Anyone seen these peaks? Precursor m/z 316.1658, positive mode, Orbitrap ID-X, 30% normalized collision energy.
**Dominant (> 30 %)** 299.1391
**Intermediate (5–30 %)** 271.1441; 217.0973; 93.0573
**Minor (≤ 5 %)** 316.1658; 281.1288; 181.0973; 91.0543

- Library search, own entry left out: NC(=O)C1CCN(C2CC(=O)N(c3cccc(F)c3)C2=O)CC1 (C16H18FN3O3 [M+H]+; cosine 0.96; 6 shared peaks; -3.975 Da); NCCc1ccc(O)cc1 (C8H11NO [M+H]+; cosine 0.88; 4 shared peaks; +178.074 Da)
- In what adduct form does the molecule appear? [M+H]+
- Which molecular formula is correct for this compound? C17H21N3O3
- Label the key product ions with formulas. 299.1391 C17H19N2O3+, 281.1288 C17H17N2O2+, 271.1441 C16H19N2O2+, 217.0973 C12H13N2O2+, 93.0573 C6H7N+
- What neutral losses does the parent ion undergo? H3N (ammonia) to 299.1391, CH3NO (formamide (or NH3 + CO)) to 271.1441
- Structure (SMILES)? NC(=O)C1CCN(C2CC(=O)N(Cc3ccccc3)C2=O)CC1
